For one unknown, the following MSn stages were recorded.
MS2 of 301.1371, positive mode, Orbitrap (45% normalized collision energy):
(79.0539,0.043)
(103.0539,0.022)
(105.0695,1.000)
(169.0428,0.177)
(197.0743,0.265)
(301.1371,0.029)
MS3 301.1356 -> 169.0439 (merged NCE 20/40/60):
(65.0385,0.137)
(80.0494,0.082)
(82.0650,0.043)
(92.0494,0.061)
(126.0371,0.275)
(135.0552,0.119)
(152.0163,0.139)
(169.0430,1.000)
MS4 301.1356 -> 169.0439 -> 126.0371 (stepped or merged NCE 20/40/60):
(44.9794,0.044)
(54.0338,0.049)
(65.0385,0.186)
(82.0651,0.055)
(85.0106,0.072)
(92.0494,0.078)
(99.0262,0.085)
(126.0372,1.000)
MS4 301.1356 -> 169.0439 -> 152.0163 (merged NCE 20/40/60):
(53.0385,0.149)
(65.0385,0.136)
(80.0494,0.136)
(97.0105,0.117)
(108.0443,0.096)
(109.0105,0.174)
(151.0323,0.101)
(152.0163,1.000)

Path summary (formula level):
C17H21N2OS+ -(C10H12)-> C7H9N2OS+ -(CHNO)-> C6H8NS+
C17H21N2OS+ -(C10H12)-> C7H9N2OS+ -(H3N)-> C7H6NOS+
adduct: [M+H]+
formula: C17H20N2OS
name: 4-(ethylsulfanyl)-1-(2-phenylethyl)-1,5,6,7-tetrahydro-2H-cyclopenta[d]pyrimidin-2-one
smiles: c1ccccc1CCn1c2c(c(SCC)nc1=O)CCC2
